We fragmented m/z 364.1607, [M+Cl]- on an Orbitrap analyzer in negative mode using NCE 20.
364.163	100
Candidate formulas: C16H25F2N3O2 (-0.6 ppm), C9H25F2N9S (-2.6 ppm), C9H22F3N9O (+4.1 ppm); 13 CHNOPSFCl formulas within 5 ppm. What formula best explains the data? C16H25F2N3O2.
